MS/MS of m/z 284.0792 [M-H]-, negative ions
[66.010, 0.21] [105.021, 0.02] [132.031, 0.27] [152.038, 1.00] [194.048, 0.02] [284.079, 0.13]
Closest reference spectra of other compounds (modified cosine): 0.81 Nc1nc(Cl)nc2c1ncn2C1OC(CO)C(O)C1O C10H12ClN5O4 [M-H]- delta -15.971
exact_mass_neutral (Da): 285.0873
Which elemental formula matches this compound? C10H12FN5O4
Based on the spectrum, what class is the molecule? Nucleosides, nucleotides, and analogues > Purine nucleosides
Groups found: alcohol, imidazole, pyrimidine, aryl fluoride
What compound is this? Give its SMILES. Nc1nc(F)nc2c1ncn2C1OC(CO)C(O)C1O
Name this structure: Fludarabine
Instrument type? Orbitrap ID-X, MSn scans merged into one pseudo-MS2
CE: merged NCE 20/30/40/60
